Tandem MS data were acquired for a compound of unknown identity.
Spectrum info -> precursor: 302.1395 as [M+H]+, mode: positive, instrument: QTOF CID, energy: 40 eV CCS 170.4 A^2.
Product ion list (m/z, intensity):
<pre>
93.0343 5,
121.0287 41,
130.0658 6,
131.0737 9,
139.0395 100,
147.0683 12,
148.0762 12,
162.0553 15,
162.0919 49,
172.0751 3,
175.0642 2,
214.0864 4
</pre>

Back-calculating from [M+H]+, 302.1395 - 1.0073 yields a neutral mass of 301.1322 Da.
Mass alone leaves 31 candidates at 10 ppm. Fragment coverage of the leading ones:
C17H19NO4 +2.7 ppm, 99%
C11H20N5O3P +6.1 ppm, 100%
C10H16FN7O3 +7.8 ppm, 100%
Candidate C17H19NO4 preferred (+2.7 ppm, RDBE 9); candidates such as C11H20N5O3P achieve the same coverage only with more heteroatom kinds.
Fragment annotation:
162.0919 C10H12NO+, loss of C7H8O3
162.0553 C9H8NO2+, loss of C8H12O2
148.0762 C9H10NO+, loss of C8H10O3
147.0683 C9H9NO+, loss of C8H11O3
139.0395 C7H7O3+, loss of C10H13NO
131.0737 C9H9N+, loss of C8H11O4
121.0287 C7H5O2+, loss of C10H15NO2
Our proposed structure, COc1ccc2c(c1)CCCN2C(=O)c1cc(CO)c(C)o1, matches the formula C17H19NO4.
